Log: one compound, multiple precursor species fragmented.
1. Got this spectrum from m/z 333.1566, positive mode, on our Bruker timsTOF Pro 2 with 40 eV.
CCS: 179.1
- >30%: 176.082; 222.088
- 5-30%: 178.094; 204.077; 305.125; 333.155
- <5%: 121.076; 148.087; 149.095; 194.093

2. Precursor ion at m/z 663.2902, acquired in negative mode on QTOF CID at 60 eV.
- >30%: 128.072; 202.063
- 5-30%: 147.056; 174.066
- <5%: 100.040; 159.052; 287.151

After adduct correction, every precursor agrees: 332.1493 from 333.1566 as [M+H]+; 332.1487 from 663.2902 as [2M-H]-.
{"formula": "C16H20N4O4", "fragments": "from the [M+H]+ precursor, 305.125 C14H17N4O4+, 204.077 C10H10N3O2+, 176.082 C9H10N3O+, 148.087 C8H10N3+", "smiles": "Cc1nc2cc(=O)[nH]n2c(C)c1CC(=O)N(CC(=O)O)C1CCC1"}
